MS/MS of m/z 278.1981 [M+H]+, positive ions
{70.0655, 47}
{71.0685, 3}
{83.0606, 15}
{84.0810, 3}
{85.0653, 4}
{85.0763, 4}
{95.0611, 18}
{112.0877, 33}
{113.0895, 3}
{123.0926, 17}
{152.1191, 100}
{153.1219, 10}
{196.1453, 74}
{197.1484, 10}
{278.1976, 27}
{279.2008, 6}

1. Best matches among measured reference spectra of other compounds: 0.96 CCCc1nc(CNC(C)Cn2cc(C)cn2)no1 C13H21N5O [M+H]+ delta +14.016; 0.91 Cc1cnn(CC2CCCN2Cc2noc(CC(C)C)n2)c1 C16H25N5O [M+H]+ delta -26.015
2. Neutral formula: C14H23N5O
3. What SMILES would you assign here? C(C)(Cn1cc(C)cn1)NCc1noc(CCCC)n1
4. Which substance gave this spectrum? [(5-butyl-1,2,4-oxadiazol-3-yl)methyl][1-(4-methyl-1H-pyrazol-1-yl)propan-2-yl]amine
5. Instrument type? Bruker timsTOF Pro 2
6. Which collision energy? stepped 20/40/60 eV
7. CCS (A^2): 171.2
